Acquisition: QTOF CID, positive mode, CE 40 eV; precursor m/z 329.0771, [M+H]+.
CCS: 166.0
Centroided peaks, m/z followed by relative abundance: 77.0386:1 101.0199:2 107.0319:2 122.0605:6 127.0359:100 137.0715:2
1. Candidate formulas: C14H14F2N2O3S (+1.5 ppm), C13H16ClF3O4 (+2.8 ppm), C8H16F4N2O5S (-5.4 ppm), C11H18F2N2O3S2 (-8.7 ppm); 92 CHNOPSFCl formulas within 10 ppm
2. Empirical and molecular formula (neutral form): C14H14F2N2O3S
3. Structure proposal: COc1cccc(CNS(=O)(=O)Cc2c(F)cccc2F)n1
4. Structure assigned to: 1-(2,6-difluorophenyl)-N-[(6-methoxypyridin-2-yl)methyl]methanesulfonamide
